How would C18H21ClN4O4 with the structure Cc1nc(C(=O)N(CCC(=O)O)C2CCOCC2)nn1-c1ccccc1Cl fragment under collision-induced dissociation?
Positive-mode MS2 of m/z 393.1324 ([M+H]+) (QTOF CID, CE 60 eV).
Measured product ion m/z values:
strong (>30%): 151.006 220.028
medium (5-30%): 111.000 179.001
weak (<5%): 99.000 139.006 237.054 238.038
Ion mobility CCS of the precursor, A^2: 191.3
